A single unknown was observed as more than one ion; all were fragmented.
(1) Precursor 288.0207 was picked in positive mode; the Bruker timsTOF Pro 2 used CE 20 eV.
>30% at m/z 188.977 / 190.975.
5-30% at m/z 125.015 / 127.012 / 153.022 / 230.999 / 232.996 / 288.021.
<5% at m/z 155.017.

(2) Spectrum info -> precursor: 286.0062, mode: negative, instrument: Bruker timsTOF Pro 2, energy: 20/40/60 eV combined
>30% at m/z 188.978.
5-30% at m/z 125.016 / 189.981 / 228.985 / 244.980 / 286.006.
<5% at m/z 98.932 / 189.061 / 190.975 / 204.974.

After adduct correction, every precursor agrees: 287.0134 from 288.0207 as [M+H]+, 287.0135 from 286.0062 as [M-H]-.
1. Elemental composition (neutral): C10H10ClN3O3S
2. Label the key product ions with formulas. from the [M-H]- precursor, 188.978 C7H6ClO2S-; 125.016 C7H6Cl-
3. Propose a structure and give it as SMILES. Cc1ccc(Cl)c(S(=O)(=O)Nc2nonc2C)c1
4. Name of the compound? 2-chloro-5-methyl-N-(4-methyl-1,2,5-oxadiazol-3-yl)benzene-1-sulfonamide
